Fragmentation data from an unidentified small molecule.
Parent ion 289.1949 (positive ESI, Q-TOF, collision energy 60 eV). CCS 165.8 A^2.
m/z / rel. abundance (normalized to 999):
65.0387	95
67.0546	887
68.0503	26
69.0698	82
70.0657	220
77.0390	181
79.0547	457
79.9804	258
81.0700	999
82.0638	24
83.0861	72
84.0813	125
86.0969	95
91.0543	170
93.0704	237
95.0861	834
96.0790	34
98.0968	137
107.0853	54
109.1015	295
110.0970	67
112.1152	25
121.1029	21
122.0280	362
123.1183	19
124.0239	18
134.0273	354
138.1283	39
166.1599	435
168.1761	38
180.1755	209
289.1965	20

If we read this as [M+H]+, the neutral should be 289.1949 - 1.0073 = 288.1876 Da.
Candidates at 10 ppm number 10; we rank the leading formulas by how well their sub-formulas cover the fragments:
C12H22F2N6 +0.8 ppm, 94%
C14H28N2O2S +1.6 ppm, 93%
C14H25FN2O3 +9.4 ppm, 79%
C22H24 -0.6 ppm, 64%
C19H25FO -4.6 ppm, 64%
Candidates C14H28N2O2S and C12H22F2N6 explain the spectrum equally; C14H28N2O2S is correct (+1.6 ppm, RDBE 2).
Fragment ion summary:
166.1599 C11H20N+, loss of C3H9NO2S
134.0273 C4H8NO2S+, loss of C10H21N
122.0280 C3H8NO2S+, loss of C11H21N
109.1015 C8H13+, loss of C6H16N2O2S
95.0861 C7H11+, loss of C7H18N2O2S
81.0700 C6H9+, loss of C8H20N2O2S
79.9804 H2NO2S+, loss of C14H27N
79.0547 C6H7+, loss of C8H22N2O2S
67.0546 C5H7+, loss of C9H22N2O2S
Substructures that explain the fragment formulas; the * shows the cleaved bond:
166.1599 *N1CCCC2(CCCCCC2)C1
122.0280 *CCCS(N)(=O)=O
95.0861 *C1(*)CCCCCC1
81.0700 *CCCCCC*
Output: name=3-{2-azaspiro[5.6]dodecan-2-yl}propane-1-sulfonamide; formula=C14H28N2O2S; smiles=NS(=O)(=O)CCCN1CCCC2(CCCCCC2)C1
